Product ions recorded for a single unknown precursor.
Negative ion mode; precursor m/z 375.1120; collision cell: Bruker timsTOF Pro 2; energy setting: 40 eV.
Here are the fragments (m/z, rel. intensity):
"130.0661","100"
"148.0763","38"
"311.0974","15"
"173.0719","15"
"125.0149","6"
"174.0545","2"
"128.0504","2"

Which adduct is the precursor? [M+HCOO]-. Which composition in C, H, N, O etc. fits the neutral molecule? C18H19ClN2O2. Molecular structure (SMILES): OC1Cc2ccccc2C1NC(=O)NCCc1ccccc1Cl.
